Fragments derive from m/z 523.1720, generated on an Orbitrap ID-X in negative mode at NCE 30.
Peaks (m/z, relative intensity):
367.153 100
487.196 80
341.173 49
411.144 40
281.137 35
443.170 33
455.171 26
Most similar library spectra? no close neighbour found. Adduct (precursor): [M+Cl]-. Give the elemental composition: C26H32O9. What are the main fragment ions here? 487.196 C26H31O9-; 443.170 C24H27O8-; 281.137 C15H21O5-. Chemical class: Steroids and steroid derivatives / Steroid lactones. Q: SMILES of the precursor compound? C=C1CC2C3(C)C(=C(O)C(=O)C2(C)C2(C(=O)OC)C(=O)C(C)OC(=O)C12C)C(C)(C)C(=O)CC3O.
